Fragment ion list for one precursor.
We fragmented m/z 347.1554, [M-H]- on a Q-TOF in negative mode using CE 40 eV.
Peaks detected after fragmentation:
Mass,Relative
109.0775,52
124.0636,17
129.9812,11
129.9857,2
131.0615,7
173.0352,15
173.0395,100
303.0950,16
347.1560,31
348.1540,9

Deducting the [M-H]- adduct from the precursor gives 347.1554 + 1.0073 = 348.1627 Da.
formula_candidates=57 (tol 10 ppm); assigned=C17H24N4O2S; error=+2.0 ppm; rdbe=8
Major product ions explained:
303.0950 C14H15N4O2S-, loss of C3H8
131.0615 C8H7N2-, loss of C9H16N2O2S
109.0775 C6H9N2-, loss of C11H14N2O2S
Candidate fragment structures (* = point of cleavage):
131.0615 *Nc1cccc2c1CN(*)C2
109.0775 *c1cn(C(C)C)cn1
Conclusion: 1-(propan-2-yl)-N-[2-(propan-2-yl)-2,3-dihydro-1H-isoindol-4-yl]-1H-imidazole-4-sulfonamide, C17H24N4O2S, CC(C)N1Cc2cccc(NS(=O)(=O)c3cn(C(C)C)cn3)c2C1.
